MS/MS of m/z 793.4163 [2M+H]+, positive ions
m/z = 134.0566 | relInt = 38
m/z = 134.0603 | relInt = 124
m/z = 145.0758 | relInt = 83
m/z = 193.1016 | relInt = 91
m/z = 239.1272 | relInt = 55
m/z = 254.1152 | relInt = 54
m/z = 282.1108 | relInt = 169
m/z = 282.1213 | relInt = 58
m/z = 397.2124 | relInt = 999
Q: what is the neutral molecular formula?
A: C23H28N2O4
Q: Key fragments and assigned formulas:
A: 397.2124 C23H29N2O4+, 282.1108 C17H16NO3+, 145.0758 C9H9N2+, 134.0603 C8H8NO+
Q: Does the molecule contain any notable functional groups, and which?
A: carboxylic acid, amide, tertiary amine, benzene ring, morpholine
Q: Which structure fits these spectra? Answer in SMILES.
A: CC1CN(Cc2ccc(C(=O)NC(Cc3ccccc3)C(=O)O)cc2)CC(C)O1
Q: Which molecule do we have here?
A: (2R)-2-({4-[(2,6-dimethylmorpholin-4-yl)methyl]phenyl}formamido)-3-phenylpropanoic acid
Q: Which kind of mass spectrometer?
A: Bruker timsTOF Pro 2
Q: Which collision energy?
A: 60 eV
Q: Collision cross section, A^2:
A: 282.7
